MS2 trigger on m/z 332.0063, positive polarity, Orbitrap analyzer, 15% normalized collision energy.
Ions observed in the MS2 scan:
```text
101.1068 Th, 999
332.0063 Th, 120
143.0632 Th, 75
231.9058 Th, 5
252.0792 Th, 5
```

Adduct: [M+H]+
Formula: C11H14BrN3O2S
Precursor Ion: C11H15BrN3O2S+
Fragments: 143.0632 C6H11N2S+; 101.1068 C5H13N2+
Smiles: CN1CCN(C(=S)NC(=O)c2ccc(Br)o2)CC1
Name: 5-bromo-N-[(4-methyl-1-piperazinyl)carbothioyl]-2-furamide
